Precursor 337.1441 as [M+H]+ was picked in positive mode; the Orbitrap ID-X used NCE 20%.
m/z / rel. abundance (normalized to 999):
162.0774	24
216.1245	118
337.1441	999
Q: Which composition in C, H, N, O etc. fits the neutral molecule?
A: C14H20N6O2S
Q: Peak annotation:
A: 216.1245 C11H14N5+
Q: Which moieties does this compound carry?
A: sulfonamide; piperidine; pyrazole; pyrimidine
Q: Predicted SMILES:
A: Cn1ncc2c(N3CCC(NS(=O)(=O)C4CC4)CC3)ncnc21
